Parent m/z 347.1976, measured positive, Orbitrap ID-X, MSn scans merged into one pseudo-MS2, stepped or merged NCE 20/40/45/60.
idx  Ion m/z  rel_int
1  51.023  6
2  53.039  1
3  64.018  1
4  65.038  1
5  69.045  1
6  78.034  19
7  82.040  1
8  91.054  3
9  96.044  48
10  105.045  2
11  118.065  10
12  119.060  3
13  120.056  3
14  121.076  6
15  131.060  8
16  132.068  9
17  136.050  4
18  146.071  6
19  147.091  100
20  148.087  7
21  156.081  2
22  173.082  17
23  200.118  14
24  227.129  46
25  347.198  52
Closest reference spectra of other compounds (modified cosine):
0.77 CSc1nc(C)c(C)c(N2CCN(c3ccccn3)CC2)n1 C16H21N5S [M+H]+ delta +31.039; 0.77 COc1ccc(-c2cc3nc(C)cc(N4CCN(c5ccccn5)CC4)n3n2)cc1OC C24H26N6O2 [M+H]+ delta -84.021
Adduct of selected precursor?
[M+H]+
Neutral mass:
346.1906
Formulas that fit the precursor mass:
C20H22N6 (-0.8 ppm), C12H26N8O2S (+1.1 ppm), C9H25ClF2N10 (-4.9 ppm); 21 CHNOPSFCl formulas within 5 ppm
Give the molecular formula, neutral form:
C20H22N6
Assign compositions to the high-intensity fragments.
227.129 C13H15N4+; 147.091 C9H11N2+; 78.034 C5H4N+
Rings/DBs:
13
Compound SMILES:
Cc1cccc(-c2nnc(C)c(N3CCN(c4ccccn4)CC3)n2)c1
Give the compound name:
6-METHYL-3-(3-METHYLPHENYL)-5-[4-(PYRIDIN-2-YL)PIPERAZIN-1-YL]-1,2,4-TRIAZINE
